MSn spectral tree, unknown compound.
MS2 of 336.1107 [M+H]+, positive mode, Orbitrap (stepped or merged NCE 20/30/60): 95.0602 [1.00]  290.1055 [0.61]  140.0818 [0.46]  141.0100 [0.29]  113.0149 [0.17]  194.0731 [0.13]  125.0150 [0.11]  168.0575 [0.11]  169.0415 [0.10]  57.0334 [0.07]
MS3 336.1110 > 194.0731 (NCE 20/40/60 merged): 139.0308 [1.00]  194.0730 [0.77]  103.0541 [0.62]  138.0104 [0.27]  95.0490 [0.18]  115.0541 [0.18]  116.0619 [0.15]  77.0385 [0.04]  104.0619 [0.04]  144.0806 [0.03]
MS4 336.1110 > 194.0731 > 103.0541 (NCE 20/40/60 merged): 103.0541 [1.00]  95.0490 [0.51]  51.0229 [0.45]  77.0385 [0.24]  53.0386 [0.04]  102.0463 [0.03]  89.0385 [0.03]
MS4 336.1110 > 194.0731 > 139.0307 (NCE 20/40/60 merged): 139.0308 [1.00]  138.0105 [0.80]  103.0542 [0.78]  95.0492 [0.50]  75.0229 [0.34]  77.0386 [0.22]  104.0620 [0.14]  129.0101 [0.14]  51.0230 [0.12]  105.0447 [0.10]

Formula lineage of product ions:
C16H19ClN3O3+ -(C5H6N2O3)-> C11H13ClN+ -(C3H5N)-> C8H8Cl+
formula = C16H18ClN3O3
smiles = CCC(NC(=O)C(C)n1cccn1)(C(=O)O)c1ccc(Cl)cc1
